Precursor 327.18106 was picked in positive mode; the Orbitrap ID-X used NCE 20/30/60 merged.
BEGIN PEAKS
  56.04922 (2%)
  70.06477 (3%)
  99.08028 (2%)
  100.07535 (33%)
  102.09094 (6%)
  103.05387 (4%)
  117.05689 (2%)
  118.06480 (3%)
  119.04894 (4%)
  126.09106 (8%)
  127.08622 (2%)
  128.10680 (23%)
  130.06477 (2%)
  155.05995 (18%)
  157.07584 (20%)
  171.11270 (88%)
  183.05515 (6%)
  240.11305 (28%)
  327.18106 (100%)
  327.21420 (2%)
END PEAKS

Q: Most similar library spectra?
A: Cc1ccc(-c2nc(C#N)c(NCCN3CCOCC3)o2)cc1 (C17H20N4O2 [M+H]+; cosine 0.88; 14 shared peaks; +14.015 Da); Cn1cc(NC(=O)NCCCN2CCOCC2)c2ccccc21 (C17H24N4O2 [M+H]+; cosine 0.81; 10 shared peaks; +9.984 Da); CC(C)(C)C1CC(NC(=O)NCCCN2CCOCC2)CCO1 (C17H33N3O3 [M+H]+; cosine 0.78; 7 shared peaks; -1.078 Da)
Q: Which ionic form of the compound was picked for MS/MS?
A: [M+H]+
Q: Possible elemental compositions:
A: C18H22N4O2 (-1.5 ppm), C9H24FN8O2P (-1.8 ppm), C15H31FO2S2 (-3.6 ppm), C11H22N10S (-3.6 ppm); 17 CHNOPSFCl formulas within 5 ppm
Q: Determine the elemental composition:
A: C18H22N4O2
Q: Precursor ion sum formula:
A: C18H23N4O2+
Q: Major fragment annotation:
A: 240.11305 C14H14N3O+; 128.10680 C7H14NO+; 100.07535 C5H10NO+
Q: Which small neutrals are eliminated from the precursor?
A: C4H9NO (morpholine) to 240.11305
Q: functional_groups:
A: tertiary amine, nitrile, benzene ring, morpholine
Q: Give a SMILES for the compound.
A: Cc1ccc(-c2nc(C#N)c(NCCCN3CCOCC3)o2)cc1
Q: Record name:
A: 2-(4-methylphenyl)-5-{[3-(4-morpholinyl)propyl]amino}-1,3-oxazole-4-carbonitrile
